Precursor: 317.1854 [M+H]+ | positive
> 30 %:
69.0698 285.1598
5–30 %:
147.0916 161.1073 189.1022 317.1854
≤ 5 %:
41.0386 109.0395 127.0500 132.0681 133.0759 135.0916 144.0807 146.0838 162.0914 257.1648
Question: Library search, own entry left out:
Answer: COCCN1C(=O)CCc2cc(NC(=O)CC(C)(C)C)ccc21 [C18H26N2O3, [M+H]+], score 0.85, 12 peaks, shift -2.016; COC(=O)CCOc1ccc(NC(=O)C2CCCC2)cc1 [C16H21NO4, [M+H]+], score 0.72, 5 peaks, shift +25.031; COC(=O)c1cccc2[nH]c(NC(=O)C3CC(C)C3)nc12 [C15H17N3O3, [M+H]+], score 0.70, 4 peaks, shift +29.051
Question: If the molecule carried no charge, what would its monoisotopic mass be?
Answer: 316.1787
Question: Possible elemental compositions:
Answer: C15H28ClF3O (+0.1 ppm), C16H26F2N2S (-1.1 ppm), C18H24N2O3 (-1.8 ppm), C9H26FN6O3P (-2.2 ppm), C10H26ClFN6O2 (-2.7 ppm); 14 CHNOPSFCl formulas within 5 ppm
Question: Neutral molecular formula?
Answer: C18H24N2O3
Question: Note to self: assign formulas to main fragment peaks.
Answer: 285.1598 C17H21N2O2+, 189.1022 C11H13N2O+, 161.1073 C10H13N2+, 147.0916 C9H11N2+, 132.0681 C8H8N2+, 69.0698 C5H9+
Question: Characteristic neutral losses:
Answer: CH4O (methanol) to 285.1598
Question: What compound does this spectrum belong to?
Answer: N-[1-(2-METHOXYETHYL)-2-OXO-1,2,3,4-TETRAHYDROQUINOLIN-6-YL]CYCLOPENTANECARBOXAMIDE
Question: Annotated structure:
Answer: COCCN1C(=O)CCc2cc(NC(=O)C3CCCC3)ccc21
Question: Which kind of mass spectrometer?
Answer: Orbitrap ID-X, MSn scans merged into one pseudo-MS2
Question: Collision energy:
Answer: NCE 20/30/40/60 merged
